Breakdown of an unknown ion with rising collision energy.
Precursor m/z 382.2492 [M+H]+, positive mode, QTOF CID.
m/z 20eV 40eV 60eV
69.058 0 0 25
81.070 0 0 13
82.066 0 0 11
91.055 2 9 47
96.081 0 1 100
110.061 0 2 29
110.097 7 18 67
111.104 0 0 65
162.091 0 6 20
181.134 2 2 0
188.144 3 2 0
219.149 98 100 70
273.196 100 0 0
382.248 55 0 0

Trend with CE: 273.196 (C17H25N2O+) dominant early, 96.081 (C6H10N+) dominant late.
Identify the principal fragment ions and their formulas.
273.196 C17H25N2O+, 219.149 C13H19N2O+, 162.091 C10H12NO+, 111.104 C7H13N+, 110.097 C7H12N+, 110.061 C6H8NO+, 96.081 C6H10N+, 91.055 C7H7+
Molecular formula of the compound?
C23H31N3O2
Elucidated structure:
CCN(Cc1ccccc1)C(=O)C(C)N1CCC(Oc2ccncc2C)CC1
